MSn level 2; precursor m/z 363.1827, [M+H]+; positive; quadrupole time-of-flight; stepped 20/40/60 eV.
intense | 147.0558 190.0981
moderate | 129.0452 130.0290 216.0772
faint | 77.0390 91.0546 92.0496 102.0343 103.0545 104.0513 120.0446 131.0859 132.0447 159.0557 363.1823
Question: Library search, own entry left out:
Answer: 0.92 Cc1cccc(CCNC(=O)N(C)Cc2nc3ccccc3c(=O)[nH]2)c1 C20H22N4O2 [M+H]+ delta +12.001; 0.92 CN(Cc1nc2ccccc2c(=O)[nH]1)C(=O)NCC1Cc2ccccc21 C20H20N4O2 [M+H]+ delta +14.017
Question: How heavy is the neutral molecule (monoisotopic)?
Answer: 362.1743
Question: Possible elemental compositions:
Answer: C21H22N4O2 (+3.2 ppm), C11H28FN4O6P (+6.6 ppm), C13H21F3N8O (-10.0 ppm); 64 CHNOPSFCl formulas within 10 ppm
Question: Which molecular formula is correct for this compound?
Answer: C21H22N4O2
Question: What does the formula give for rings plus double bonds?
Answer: 13
Question: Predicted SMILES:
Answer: CN(Cc1nc2ccccc2c(=O)[nH]1)C(=O)NCC1(c2ccccc2)CC1
